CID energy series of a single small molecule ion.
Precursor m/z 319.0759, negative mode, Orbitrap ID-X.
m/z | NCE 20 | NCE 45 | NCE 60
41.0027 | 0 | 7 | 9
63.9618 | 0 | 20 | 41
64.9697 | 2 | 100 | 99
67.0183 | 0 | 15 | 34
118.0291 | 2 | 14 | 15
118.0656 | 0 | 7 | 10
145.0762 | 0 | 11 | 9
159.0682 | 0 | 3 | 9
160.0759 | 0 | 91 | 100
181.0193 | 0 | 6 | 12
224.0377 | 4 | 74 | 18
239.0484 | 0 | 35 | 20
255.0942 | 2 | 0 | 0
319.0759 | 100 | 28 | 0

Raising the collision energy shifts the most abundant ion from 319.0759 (C15H15N2O4S-) to 160.0759 (C10H10NO-).
ADDUCT	[M-H]-
FRAGMENTS	239.0484 C10H11N2O3S-, 224.0377 C10H10NO3S-, 181.0193 C8H7NO2S-, 160.0759 C10H10NO-, 118.0656 C8H8N-, 67.0183 C4H3O-, 64.9697 HO2S-, 63.9618 O2S-
FORMULA	C15H16N2O4S
SMILES	CC(=O)N1CCc2cc(S(=O)(=O)NCc3ccco3)ccc21
NAME	1-acetyl-N-(2-furylmethyl)-5-indolinesulfonamide
